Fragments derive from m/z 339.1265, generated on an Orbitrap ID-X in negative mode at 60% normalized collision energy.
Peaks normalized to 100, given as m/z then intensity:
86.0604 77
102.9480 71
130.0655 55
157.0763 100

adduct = [M-H]-
formula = C20H21ClN2O
fragments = 130.0655 C9H8N-
smiles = CC(C)C(=O)NCC(c1ccccc1Cl)c1c[nH]c2ccccc12
name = N-[2-(2-chlorophenyl)-2-(1H-indol-3-yl)ethyl]-2-methylpropanamide
